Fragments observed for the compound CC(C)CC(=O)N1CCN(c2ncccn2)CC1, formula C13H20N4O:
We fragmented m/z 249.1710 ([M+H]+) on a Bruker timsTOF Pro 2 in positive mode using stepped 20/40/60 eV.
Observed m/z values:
79.0296(5)
80.0498(6)
85.0648(4)
95.0606(6)
96.0567(4)
122.0718(73)
165.1139(100)
249.1709(11)
Ion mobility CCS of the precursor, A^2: 159.4
